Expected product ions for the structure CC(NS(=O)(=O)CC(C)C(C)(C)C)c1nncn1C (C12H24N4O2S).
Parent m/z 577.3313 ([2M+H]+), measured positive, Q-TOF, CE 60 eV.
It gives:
289.170 999
206.121 47
173.050 51
127.098 160
110.072 470
84.056 532
